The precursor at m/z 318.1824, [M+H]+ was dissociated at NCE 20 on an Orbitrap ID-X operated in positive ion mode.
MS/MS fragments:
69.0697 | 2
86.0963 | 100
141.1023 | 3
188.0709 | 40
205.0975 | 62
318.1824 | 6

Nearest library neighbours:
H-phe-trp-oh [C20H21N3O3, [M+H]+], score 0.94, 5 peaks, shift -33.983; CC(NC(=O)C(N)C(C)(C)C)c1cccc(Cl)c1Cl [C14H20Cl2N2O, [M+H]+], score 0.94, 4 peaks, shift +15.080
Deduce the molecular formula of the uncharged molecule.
C17H23N3O3
Formula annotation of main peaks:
205.0975 C11H13N2O2+, 188.0709 C11H10NO2+, 86.0963 C5H12N+
Lost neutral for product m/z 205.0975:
C6H11NO
Peaks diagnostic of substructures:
86.0963 = leucine/isoleucine immonium
What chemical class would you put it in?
Carboxylic acids and derivatives / Amino acids, peptides, and analogues
Exam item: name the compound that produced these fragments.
isoleucyltryptophan
SMILES:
CCC(C)C(N)C(=O)NC(Cc1c[nH]c2ccccc12)C(=O)O
